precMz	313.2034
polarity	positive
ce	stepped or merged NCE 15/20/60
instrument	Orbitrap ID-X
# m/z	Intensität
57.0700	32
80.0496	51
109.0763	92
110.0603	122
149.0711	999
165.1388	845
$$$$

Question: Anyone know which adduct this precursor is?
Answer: [M+H]+
Question: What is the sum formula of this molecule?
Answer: C18H24N4O
Question: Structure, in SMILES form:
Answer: n1ccccc1CN(CC(C)C)C(=O)Nc1cc(C)nc(C)c1
